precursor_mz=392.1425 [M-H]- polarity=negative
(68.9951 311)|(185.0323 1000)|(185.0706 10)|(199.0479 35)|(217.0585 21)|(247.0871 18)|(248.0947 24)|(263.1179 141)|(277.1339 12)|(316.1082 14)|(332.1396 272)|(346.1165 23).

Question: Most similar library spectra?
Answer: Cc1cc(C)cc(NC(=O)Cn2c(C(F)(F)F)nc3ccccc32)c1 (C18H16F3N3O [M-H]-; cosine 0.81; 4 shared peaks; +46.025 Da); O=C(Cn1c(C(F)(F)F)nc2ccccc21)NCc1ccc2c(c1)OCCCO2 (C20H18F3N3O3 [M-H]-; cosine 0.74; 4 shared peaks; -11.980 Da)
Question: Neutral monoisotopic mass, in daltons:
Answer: 393.1511
Question: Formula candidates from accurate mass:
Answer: C12H29FN3O6PS (-0.2 ppm), C13H29ClFN3O5S (-0.7 ppm), C15H25F5NO3P (+1.4 ppm), C14H22ClF2N7O2 (+1.6 ppm), C22H23N3O2S (-3.4 ppm); 63 CHNOPSFCl formulas within 5 ppm
Question: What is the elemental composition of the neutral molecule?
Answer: C22H23N3O2S
Question: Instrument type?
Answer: Orbitrap ID-X
Question: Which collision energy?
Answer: NCE 45%
